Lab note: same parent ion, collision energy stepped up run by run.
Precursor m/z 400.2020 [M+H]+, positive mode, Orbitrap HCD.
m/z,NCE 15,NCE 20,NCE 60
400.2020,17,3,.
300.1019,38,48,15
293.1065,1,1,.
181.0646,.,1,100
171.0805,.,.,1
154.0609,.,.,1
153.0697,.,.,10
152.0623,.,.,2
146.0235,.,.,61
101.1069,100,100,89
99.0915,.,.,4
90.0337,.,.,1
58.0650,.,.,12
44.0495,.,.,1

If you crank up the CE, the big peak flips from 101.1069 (C5H13N2+) to 181.0646 (C13H9O+).
- For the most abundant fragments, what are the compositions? 300.1019 C20H14NO2+; 181.0646 C13H9O+; 146.0235 C8H4NO2+; 101.1069 C5H13N2+; 58.0650 C3H8N+
- Identify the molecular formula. C25H25N3O2
- Annotation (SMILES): CN1CCN(C(=O)c2ccccc2NC(=O)c2ccc(-c3ccccc3)cc2)CC1
